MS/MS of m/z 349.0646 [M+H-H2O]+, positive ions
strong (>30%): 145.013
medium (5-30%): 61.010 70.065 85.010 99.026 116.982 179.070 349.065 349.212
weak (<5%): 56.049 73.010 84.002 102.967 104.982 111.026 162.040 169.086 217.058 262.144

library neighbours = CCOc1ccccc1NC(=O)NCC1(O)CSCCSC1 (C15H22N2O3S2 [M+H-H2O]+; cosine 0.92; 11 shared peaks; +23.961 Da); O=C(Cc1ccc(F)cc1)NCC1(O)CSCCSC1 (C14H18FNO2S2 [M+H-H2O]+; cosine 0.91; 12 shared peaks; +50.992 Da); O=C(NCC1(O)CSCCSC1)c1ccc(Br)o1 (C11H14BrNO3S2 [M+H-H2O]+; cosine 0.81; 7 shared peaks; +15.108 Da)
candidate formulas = C10H13F6N4O2P (-0.4 ppm), C14H17F3N2O2S2 (-1.3 ppm), C13H20Cl2N4O2S (-1.4 ppm), C9H18ClF2N4O5P (+2.0 ppm), C17H19O5PS (-3.3 ppm); 78 CHNOPSFCl formulas within 5 ppm
formula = C14H17F3N2O2S2
name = 1-[(6-Hydroxy-1,4-dithiepan-6-yl)methyl]-3-[4-(trifluoromethyl)phenyl]urea
smiles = O=C(NCC1(O)CSCCSC1)Nc1ccc(C(F)(F)F)cc1
instrument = Orbitrap ID-X
collision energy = NCE 20/30/60 merged
